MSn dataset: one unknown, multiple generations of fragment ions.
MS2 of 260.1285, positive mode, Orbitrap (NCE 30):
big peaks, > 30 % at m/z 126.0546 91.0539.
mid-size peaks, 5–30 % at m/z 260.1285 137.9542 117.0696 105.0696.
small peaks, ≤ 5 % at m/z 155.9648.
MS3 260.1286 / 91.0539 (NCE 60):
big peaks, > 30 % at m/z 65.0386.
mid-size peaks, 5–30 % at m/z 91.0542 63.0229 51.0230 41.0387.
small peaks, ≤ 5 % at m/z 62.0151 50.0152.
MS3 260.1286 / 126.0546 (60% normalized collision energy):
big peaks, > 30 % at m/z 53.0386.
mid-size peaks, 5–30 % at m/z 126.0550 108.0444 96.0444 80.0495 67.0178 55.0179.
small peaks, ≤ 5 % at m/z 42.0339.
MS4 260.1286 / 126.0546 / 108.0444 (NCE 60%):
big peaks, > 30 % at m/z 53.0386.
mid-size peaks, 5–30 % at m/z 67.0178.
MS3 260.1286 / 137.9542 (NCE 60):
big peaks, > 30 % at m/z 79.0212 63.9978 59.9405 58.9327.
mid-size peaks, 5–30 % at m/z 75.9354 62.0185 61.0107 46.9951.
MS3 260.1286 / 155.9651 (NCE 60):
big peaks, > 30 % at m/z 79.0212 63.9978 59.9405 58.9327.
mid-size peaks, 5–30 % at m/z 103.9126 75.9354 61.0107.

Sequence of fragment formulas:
C15H18NO3+, minus C8H11NO3 gives C7H7+
C15H18NO3+, minus C9H10O gives C6H8NO2+, minus H2O gives C6H6NO+
Identify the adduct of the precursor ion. [M+H]+
Based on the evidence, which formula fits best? C15H17NO3
Annotation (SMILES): Cc1c(O)c(=O)ccn1C(CO)Cc1ccccc1
